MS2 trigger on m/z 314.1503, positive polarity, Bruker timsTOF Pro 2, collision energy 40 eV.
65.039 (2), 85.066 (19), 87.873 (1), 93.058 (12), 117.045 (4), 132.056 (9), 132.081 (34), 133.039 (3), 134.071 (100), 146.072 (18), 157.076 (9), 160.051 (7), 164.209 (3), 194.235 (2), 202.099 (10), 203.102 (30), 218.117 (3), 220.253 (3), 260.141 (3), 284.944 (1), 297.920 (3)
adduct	[M+H]+
candidate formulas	C17H19N3O3 (+1.2 ppm), C10H25ClN5O2P (-1.3 ppm), C9H23N5O5S (+3.3 ppm), C13H23F3NO2P (+3.7 ppm), C15H18F3N3O (+9.0 ppm); 35 CHNOPSFCl formulas within 10 ppm
formula	C17H19N3O3
precursor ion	C17H20N3O3+
fragments	160.051 C8H6N3O+, 157.076 C10H9N2+, 146.072 C8H8N3+, 134.071 C7H8N3+, 132.081 C9H10N+, 132.056 C7H6N3+, 93.058 C6H7N+, 85.066 C5H9O+
groups	amide; benzene ring
smiles	O=C(Nc1cccc(-c2noc(C3CCOCC3)n2)c1)C1CC1
name	N-{3-[5-(oxan-4-yl)-1,2,4-oxadiazol-3-yl]phenyl}cyclopropanecarboxamide
